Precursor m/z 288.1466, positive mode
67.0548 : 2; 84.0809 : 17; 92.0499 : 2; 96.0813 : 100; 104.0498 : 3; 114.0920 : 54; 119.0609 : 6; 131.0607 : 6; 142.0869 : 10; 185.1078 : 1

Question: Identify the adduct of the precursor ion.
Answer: [M+H]+
Question: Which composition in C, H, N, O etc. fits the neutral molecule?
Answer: C14H17N5O2
Question: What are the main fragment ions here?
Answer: 142.0869 C7H12NO2+; 114.0920 C6H12NO+; 96.0813 C6H10N+; 84.0809 C5H10N+
Question: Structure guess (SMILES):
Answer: O=C(O)C1(NCc2nnnn2-c2ccccc2)CCCC1
Question: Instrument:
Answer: Bruker timsTOF Pro 2
Question: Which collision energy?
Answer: 40 eV
Question: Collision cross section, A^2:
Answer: 166.5
